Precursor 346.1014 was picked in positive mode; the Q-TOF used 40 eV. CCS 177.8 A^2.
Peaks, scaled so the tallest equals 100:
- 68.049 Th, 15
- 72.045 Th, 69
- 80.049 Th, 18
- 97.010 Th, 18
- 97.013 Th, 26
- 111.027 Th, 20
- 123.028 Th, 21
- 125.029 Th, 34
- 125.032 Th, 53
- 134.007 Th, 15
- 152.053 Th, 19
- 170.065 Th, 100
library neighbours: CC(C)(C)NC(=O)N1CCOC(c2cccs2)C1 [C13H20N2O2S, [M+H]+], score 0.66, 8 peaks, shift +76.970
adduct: [M+H]+
neutral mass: 345.0947
formula: C17H16FN3O2S
fragments: 152.053 C8H10NS+; 125.029 C6H7NS+; 97.010 C5H5S+; 72.045 C3H6NO+; 68.049 C4H6N+
smiles: c1(CNC(=O)N2CCOC(c3ccsc3)C2)cc(C#N)ccc1F
